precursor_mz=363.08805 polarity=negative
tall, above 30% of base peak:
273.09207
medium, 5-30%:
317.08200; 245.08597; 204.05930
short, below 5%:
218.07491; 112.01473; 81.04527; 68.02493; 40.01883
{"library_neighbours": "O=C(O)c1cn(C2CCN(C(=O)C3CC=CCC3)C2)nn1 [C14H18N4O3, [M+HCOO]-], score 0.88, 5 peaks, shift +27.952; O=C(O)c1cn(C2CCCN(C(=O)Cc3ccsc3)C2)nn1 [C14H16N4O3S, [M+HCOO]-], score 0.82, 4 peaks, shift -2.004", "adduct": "[M+HCOO]-", "candidate_formulas": "C13H14N6O2S (-0.1 ppm), C12H15F5O4 (+2.5 ppm), C11H24FO3PS2 (+3.1 ppm), C12H18N2O6S (+4.1 ppm), C18H19FS2 (-4.3 ppm); 36 CHNOPSFCl formulas within 5 ppm", "formula": "C13H14N6O2S", "fragments": "317.08200 C13H13N6O2S-; 273.09207 C12H13N6S-; 204.05930 C10H10N3S-", "smiles": "CCc1cc2c(NCCn3cc(C(=O)O)nn3)ncnc2s1", "instrument": "Orbitrap ID-X", "collision_energy": "NCE 15%"}
